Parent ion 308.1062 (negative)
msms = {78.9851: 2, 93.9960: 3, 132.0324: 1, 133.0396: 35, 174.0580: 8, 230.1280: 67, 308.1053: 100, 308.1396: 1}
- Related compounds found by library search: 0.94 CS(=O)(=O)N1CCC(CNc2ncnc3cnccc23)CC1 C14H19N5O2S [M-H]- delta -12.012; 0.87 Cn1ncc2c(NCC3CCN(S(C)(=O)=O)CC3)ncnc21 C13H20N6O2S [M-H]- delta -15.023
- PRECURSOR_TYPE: [M-H]-
- Write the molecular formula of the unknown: C14H19N3O3S
- Connectivity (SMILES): CS(=O)(=O)N1CCC(CNc2nc3ccccc3o2)CC1
- Instrument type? Orbitrap ID-X
- Energy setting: NCE 20
